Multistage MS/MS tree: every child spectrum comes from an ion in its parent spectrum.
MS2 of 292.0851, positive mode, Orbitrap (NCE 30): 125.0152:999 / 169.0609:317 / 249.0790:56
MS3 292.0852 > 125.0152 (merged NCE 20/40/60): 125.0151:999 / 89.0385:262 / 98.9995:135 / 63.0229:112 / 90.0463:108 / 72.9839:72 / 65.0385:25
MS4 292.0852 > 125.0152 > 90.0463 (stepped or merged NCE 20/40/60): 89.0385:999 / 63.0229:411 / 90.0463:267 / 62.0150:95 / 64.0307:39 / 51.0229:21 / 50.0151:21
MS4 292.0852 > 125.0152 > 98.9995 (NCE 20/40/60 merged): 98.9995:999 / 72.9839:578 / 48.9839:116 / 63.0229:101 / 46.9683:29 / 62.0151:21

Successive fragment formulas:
C14H15ClN3O2+ -(C7H9N3O2)-> C7H6Cl+ -(Cl)-> C7H6+
C14H15ClN3O2+ -(C7H9N3O2)-> C7H6Cl+ -(C2H2)-> C5H4Cl+
ADDUCT	[M+H]+
FORMULA	C14H14ClN3O2
SMILES	O=C(NCc1ccc(Cl)cc1)c1cn2c(n1)COCC2
